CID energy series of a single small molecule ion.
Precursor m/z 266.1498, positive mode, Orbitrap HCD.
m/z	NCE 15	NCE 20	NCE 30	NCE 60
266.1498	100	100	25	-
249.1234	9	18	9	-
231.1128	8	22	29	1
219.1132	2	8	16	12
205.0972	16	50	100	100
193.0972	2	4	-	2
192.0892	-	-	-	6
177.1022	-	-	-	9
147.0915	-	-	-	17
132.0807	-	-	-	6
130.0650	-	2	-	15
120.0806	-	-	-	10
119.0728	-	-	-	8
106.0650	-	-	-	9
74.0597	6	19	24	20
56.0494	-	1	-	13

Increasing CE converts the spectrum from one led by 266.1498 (C13H20N3O3+) to one led by 205.0972 (C11H13N2O2+).
Q: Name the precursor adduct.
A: [M+H]+
Q: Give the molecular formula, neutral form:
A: C13H19N3O3
Q: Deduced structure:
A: c1cc(NCC(O)CN)ccc1N1CCOCC1=O
